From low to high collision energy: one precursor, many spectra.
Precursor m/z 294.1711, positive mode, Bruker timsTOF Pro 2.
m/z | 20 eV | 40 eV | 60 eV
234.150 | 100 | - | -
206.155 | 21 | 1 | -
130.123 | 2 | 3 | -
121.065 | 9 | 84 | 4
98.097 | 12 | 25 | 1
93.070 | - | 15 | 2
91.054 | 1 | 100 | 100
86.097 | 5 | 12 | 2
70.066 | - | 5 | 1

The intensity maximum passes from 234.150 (C14H20NO2+) at low energy to 91.054 (C7H7+) at high energy.
Q: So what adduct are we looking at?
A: [M+H]+
Q: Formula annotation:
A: C16H23NO4
Q: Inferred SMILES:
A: CCC(CC)(NC(=O)COc1ccccc1C)C(=O)OC
